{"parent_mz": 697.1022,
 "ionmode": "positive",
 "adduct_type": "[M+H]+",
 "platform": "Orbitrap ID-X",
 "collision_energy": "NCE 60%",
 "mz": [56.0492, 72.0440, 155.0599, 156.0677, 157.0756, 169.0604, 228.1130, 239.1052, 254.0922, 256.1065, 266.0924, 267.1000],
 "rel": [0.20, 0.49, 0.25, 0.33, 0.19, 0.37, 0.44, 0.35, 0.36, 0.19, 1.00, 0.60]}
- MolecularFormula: C30H28N6O6S4
- Assigned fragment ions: 266.0924 C15H12N3O2+; 254.0922 C14H12N3O2+; 169.0604 C7H9N2O3+; 72.0440 C3H6NO+; 56.0492 C3H6N+
- Give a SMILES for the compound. CN1C(=O)C23CC4(C56CC78SSC(CO)(C(=O)N7C5Nc5ccccc56)N(C)C8=O)c5ccccc5NC4N2C(=O)C1(CO)SS3
- Any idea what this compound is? Chaetocin
- Which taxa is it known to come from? Chaetomium virescens, Chaetomium minutum
